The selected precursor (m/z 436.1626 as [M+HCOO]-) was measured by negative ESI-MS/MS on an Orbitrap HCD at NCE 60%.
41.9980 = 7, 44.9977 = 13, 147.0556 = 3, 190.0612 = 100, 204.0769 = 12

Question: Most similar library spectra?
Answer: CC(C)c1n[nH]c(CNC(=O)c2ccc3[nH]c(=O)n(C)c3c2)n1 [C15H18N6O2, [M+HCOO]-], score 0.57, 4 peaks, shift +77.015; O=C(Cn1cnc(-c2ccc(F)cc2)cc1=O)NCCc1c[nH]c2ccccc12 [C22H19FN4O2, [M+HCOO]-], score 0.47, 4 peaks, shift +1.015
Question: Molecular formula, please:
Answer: C21H21N5O3
Question: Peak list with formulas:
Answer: 204.0769 C10H10N3O2-; 41.9980 CNO-
Question: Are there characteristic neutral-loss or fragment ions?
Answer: 41.9980 = cyanate
Question: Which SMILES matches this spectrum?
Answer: Cc1cc(C(=O)NCCc2c[nH]c3ccccc23)c2c(=O)n(C)c(=O)n(C)c2n1
Question: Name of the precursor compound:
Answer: N-[2-(1H-INDOL-3-YL)ETHYL]-1,3,7-TRIMETHYL-2,4-DIOXO-1H,2H,3H,4H-PYRIDO[2,3-D]PYRIMIDINE-5-CARBOXAMIDE
